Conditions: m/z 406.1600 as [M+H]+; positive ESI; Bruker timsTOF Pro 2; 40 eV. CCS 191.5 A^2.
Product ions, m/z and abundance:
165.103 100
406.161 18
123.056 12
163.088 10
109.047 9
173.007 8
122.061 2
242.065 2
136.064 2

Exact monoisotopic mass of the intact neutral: 405.1522
Top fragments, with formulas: 173.007 C7H6FO2S+
What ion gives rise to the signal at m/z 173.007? C7H6FO2S+
Single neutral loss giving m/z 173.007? C13H19N3O
Formula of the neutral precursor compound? C20H24FN3O3S
How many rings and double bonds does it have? 10
Functional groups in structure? aniline nitrogen; sulfonamide; benzene ring; pyridine; pyrrolidine; aryl fluoride
Assigned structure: Cc1ccc(S(=O)(=O)N2CCC(Oc3cccnc3N3CCCC3)C2)cc1F
